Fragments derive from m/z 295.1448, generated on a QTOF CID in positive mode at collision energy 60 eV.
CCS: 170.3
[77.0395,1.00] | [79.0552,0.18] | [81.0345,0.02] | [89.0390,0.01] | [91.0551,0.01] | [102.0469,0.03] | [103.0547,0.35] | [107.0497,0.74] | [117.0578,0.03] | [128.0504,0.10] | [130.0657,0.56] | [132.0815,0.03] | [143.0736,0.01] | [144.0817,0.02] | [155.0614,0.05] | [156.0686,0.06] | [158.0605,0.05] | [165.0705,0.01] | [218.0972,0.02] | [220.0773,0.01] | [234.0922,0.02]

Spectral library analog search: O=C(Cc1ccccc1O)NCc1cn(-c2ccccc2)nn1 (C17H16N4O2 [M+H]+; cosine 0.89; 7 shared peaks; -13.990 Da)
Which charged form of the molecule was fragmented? [M+H]+
Monoisotopic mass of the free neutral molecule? 294.1368
Top-ranked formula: C18H18N2O2
Fragment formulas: 130.0657 C9H8N+, 107.0497 C7H7O+, 77.0395 C6H5+
2D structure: CN(Cc1cccc(O)c1)C(=O)c1cccc2c1ccn2C
